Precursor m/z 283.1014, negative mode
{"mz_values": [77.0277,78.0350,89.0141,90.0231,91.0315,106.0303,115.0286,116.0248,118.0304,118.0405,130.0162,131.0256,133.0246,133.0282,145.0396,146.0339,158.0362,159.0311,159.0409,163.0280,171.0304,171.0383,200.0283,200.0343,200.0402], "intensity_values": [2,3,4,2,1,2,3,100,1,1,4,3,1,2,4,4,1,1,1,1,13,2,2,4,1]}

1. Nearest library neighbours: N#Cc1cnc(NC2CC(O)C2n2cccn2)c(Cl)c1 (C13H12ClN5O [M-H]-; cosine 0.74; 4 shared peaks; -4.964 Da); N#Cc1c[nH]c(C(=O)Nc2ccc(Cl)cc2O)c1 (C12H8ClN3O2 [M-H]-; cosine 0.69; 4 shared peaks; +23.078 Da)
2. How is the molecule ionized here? [M-H]-
3. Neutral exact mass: 284.1085
4. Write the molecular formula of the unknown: C12H14F2N4O2
5. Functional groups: amide, pyridine
6. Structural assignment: CC(C)N(CC(F)F)C(=O)c1cccn2c(=O)[nH]nc12
7. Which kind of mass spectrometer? Bruker timsTOF Pro 2
8. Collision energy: 60 eV
9. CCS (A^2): 162.4
